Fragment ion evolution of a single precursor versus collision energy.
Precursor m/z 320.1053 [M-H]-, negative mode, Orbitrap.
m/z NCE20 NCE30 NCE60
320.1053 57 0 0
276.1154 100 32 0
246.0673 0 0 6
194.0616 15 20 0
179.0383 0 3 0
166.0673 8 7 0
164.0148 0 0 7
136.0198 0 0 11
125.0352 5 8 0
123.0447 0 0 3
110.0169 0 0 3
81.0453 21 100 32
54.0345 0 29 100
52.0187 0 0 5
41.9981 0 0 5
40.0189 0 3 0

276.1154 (C14H15FN3O2-) rules the low-energy spectrum, and 54.0345 (C3H4N-) rules the high-energy one.
fragments	276.1154 C14H15FN3O2-, 81.0453 C4H5N2-, 54.0345 C3H4N-
formula	C15H16FN3O4
smiles	COc1ccc(C(C)NC(=O)c2c(C(=O)O)cnn2C)cc1F
